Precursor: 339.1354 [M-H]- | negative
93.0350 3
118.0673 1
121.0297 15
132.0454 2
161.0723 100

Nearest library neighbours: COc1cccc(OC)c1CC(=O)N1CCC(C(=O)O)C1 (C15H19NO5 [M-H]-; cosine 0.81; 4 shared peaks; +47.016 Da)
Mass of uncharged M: 340.1423
Top-ranked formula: C19H20N2O4
Write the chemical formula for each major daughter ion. 161.0723 C9H9N2O-
Tentative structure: COc1ccc(C(=O)Nc2ccc3c(c2)CCNC3=O)c(C)c1OC
MS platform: Bruker timsTOF Pro 2
Collision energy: 60 eV
CCS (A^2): 191.2
